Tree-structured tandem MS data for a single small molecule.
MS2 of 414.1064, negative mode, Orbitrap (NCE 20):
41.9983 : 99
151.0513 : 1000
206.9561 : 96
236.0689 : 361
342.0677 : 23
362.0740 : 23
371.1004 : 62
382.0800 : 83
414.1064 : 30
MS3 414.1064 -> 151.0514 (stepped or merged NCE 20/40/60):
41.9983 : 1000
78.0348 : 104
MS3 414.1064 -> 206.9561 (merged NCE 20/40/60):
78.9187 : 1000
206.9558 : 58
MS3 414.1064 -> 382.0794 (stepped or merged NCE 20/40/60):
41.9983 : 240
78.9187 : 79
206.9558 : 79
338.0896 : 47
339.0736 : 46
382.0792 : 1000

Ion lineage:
C21H15F3N3O3- -(C14H8F3NO)-> C7H7N2O2-
C21H15F3N3O3- -(CH4O)-> C20H11F3N3O2-
- Precursor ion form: [M-H]-
- Which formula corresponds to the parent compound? C21H16F3N3O3
- Can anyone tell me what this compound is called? S1P1 Agonist III
- Resolved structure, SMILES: COc1ccncc1C(=O)NC(=O)Nc1ccc(-c2ccccc2)c(C(F)(F)F)c1
